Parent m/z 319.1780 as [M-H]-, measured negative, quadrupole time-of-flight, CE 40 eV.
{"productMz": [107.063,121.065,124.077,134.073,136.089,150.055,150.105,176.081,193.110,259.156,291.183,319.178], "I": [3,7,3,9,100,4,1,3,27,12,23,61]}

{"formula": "C16H24N4O3", "smiles": "COC1CCCCN(CC(=O)Nc2c3c(nn2C)CCC3)C1=O"}
